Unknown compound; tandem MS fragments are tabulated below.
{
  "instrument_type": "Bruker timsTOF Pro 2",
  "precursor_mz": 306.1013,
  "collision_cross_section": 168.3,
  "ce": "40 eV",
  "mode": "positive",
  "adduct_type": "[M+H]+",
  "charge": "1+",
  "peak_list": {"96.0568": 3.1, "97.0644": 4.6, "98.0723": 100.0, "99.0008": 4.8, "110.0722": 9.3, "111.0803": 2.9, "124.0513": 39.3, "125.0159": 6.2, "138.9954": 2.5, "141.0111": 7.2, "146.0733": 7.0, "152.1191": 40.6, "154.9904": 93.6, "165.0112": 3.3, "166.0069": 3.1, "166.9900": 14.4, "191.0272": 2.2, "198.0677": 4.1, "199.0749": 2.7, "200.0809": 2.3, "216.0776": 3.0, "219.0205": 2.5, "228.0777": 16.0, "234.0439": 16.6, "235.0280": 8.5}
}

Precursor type [M+H]+; M(neutral) = 306.1013 - 1.0073 = 305.0940 Da.
At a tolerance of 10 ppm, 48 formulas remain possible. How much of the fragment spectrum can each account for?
C10H13F2N5O4 +1.5 ppm, 99%
C15H16ClN3O2 +3.0 ppm, 100%
C14H16N3O3P +3.6 ppm, 100%
C10H17Cl2N7 +5.8 ppm, 99%
C11H14F3N5S +6.0 ppm, 100%
On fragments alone C15H16ClN3O2 and C14H16N3O3P are a draw. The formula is C15H16ClN3O2 (+3.0 ppm, RDBE 9).
Annotated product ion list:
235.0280 C11H8ClN2O2+, loss of C4H9N
234.0439 C11H9ClN3O+, loss of C4H8O
166.9900 C8H4ClO2+, loss of C7H13N3
154.9904 C7H4ClO2+, loss of C8H13N3
141.0111 C7H6ClO+, loss of C8H11N3O
125.0159 C7H6Cl+, loss of C8H11N3O2; chlorobenzyl
124.0513 C5H6N3O+, loss of C10H11ClO
99.0008 C5H4Cl+, loss of C10H13N3O2
98.0723 C4H8N3+, loss of C11H9ClO2
The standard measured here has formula C15H16ClN3O2 and structure Cn1ccnc1NC(=O)c1c(Cl)cccc1OCC1CC1.
